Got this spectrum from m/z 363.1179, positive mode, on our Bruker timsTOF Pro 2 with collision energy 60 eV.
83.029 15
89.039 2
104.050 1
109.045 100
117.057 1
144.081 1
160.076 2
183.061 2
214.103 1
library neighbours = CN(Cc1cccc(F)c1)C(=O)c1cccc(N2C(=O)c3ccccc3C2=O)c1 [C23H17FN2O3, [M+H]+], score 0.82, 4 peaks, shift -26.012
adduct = [M+H]+
neutral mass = 362.1100
formula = C18H19FN2O3S
groups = lactam, sulfonamide, benzene ring, aryl fluoride
smiles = CN(Cc1ccccc1F)S(=O)(=O)c1ccc(N2CCCC2=O)cc1
name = N-[(2-fluorophenyl)methyl]-N-methyl-4-(2-oxopyrrolidin-1-yl)benzene-1-sulfonamide
